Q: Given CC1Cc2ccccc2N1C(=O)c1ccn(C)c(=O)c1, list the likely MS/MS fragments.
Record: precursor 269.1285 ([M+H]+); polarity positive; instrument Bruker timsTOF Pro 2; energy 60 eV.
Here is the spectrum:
78.034 = 6, 80.049 = 40, 91.054 = 8, 108.045 = 8, 109.053 = 100,
115.054 = 6, 117.058 = 8, 118.065 = 20
